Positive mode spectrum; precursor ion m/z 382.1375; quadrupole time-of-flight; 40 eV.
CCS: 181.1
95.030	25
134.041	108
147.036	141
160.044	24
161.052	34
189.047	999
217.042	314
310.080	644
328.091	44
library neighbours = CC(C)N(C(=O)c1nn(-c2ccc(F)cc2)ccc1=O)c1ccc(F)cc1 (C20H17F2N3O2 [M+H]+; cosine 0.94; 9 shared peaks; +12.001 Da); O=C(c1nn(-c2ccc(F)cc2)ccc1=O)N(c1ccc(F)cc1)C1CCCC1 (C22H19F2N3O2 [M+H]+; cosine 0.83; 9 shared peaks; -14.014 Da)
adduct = [M+H]+
candidate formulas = C10H20ClF4N7O2 (-0.2 ppm), C21H17F2N3O2 (+3.5 ppm), C10H20ClN9O5 (+6.9 ppm); 114 CHNOPSFCl formulas within 10 ppm
formula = C21H17F2N3O2
groups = amide, benzene ring, aryl fluoride
smiles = O=C(c1nn(-c2ccc(F)cc2)ccc1=O)N(c1ccc(F)cc1)C1CCC1
